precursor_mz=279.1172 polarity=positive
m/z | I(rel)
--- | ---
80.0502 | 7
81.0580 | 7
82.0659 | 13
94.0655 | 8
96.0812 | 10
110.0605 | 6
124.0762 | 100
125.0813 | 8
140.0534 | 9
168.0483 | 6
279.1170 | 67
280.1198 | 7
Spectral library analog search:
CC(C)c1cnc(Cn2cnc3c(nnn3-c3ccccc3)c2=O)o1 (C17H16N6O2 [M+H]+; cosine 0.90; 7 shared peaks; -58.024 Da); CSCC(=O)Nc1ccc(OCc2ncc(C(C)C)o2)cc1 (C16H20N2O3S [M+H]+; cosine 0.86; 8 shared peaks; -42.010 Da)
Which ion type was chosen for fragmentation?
[M+H]+
Which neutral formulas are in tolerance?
C11H19FN2O3S (-0.4 ppm), C9H13F3N6O (-1.3 ppm), C12H12F2N6 (+2.8 ppm), C13H23ClO2S (-2.9 ppm), C14H18N2O2S (+3.7 ppm); 28 CHNOPSFCl formulas within 10 ppm
Composition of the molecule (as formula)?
C14H18N2O2S
Peak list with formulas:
140.0534 C7H10NS+, 124.0762 C7H10NO+, 96.0812 C6H10N+, 94.0655 C6H8N+, 82.0659 C5H8N+
Functional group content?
thiazole
Structural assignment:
CC(C)c1cnc(Cn2c3c(sc2=O)CCCC3)o1
Compound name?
3-{[5-(propan-2-yl)-1,3-oxazol-2-yl]methyl}-2,3,4,5,6,7-hexahydro-1,3-benzothiazol-2-one
MS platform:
Bruker timsTOF Pro 2
CE:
20/40/60 eV combined
CCS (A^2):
165.8
